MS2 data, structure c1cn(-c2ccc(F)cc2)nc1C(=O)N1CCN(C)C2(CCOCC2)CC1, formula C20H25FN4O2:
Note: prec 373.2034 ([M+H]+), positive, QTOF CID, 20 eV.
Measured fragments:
| m/z | rel. int. |
|---|---|
| 373.2038 | 100 |
| 246.1042 | 58 |
| 263.1309 | 24 |
| 232.0891 | 22 |
| 342.1622 | 19 |
| 275.1313 | 13 |
CCS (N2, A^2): 186.4
